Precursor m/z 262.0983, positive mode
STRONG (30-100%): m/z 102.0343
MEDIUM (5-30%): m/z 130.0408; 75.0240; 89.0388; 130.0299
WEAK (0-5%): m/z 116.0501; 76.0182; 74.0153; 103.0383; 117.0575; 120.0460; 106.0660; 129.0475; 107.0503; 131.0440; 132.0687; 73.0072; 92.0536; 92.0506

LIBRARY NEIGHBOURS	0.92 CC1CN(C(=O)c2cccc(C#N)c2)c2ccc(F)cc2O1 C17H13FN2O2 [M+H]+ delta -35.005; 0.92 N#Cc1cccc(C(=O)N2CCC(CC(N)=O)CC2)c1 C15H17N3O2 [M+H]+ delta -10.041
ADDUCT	[M+H]+
FORMULA	C16H11N3O
PRECURSOR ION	C16H12N3O+
SMILES	N#Cc1ccc(C(=O)Nc2ccc3[nH]ccc3c2)cc1
INSTRUMENT	Bruker timsTOF Pro 2
COLLISION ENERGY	60 eV
